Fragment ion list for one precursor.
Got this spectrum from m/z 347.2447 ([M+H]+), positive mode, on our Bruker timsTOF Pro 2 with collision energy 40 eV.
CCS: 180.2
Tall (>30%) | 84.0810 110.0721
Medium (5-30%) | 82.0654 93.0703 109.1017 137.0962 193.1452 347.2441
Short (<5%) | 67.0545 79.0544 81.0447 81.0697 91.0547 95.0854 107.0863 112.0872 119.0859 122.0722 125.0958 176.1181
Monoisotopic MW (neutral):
346.2369
Precursor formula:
C19H31N4O2+
Top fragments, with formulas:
193.1452 C10H17N4+, 137.0962 C9H13O+, 110.0721 C5H8N3+, 109.1017 C8H13+, 84.0810 C5H10N+
Deduce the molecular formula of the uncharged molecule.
C19H30N4O2
Which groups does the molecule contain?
amide, aniline nitrogen, piperidine
Compound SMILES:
CN(c1cccnn1)C1CCN(C(=O)CCCC2CCOCC2)CC1
